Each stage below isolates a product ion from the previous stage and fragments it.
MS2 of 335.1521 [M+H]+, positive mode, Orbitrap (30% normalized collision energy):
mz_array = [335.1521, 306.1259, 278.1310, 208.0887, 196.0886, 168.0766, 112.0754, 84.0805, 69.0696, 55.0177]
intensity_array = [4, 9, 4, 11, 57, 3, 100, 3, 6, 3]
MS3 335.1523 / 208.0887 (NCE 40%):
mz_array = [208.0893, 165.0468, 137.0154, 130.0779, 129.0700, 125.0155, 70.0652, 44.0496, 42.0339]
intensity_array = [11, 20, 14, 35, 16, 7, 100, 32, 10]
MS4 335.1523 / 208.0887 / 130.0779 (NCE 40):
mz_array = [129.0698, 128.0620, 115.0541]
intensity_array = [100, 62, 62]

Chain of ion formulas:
C18H24ClN2O2+, minus C6H9NO2 gives C12H15ClN+, minus C2H5ClN gives C10H10+
{"formula": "C18H23ClN2O2", "smiles": "CC1(C(=O)N2CCC(c3cccc(Cl)c3)CC2)CCC(=O)NC1"}
